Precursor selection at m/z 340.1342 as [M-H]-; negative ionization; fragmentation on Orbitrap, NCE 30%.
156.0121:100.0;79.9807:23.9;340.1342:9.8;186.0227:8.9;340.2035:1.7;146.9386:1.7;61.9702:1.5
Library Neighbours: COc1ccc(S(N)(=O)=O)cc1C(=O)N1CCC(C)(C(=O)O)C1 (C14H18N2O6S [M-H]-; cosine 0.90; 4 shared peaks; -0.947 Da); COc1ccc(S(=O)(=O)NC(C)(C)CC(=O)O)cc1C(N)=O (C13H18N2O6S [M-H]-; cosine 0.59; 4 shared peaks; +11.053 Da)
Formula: C15H23N3O4S
Fragments: 186.0227 C7H8NO3S-, 156.0121 C6H6NO2S-, 79.9807 H2NO2S-
Class: Benzene and substituted derivatives / Benzenesulfonamides
Groups: amide; methoxy; tertiary amine; sulfonamide; benzene ring; pyrrolidine
Smiles: CCN1CCCC1CNC(=O)c1cc(S(N)(=O)=O)ccc1OC
Name: Levosulpiride
